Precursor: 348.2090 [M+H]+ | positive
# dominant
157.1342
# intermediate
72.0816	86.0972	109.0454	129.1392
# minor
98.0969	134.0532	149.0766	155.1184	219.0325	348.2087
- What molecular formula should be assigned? C19H26FN3O2
- Which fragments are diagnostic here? 109.0454 = fluorobenzyl
- Which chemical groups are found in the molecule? lactam, urea, benzene ring, aryl fluoride
- Candidate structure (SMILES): CCCN1CCCN(C(=O)NC2CC(c3ccccc3F)C2)CC1=O
- Known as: 3-oxo-4-propyl-N-[(1r,3r)-3-(2-fluorophenyl)cyclobutyl]-1,4-diazepane-1-carboxamide
- Which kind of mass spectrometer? Bruker timsTOF Pro 2
- Collision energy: stepped 20/40/60 eV
- CCS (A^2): 188.6
